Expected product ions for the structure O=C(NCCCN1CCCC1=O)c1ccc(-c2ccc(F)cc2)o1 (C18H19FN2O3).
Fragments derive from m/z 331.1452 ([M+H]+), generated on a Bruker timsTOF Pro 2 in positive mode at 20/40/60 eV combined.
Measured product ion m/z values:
70.065 [9];
98.060 [53];
125.108 [9];
126.092 [68];
133.046 [81];
169.098 [100];
189.035 [38];
331.146 [16]
CCS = 182.3
